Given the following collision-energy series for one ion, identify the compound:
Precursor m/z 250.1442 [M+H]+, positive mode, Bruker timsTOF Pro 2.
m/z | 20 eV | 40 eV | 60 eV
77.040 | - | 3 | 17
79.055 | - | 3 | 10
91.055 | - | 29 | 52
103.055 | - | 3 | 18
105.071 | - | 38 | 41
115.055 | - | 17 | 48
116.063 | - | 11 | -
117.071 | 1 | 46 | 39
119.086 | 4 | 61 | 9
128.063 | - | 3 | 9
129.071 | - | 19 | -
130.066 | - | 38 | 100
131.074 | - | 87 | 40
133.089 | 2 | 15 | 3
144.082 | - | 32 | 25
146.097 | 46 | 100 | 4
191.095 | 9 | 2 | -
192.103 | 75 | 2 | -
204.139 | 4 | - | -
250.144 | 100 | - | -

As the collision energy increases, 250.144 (C14H20NO3+) gives way to 130.066 (C9H8N+) as the dominant ion.
{"formula": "C14H19NO3", "smiles": "O1CC(C)N(CC(=O)O)CC1c1ccccc1C"}
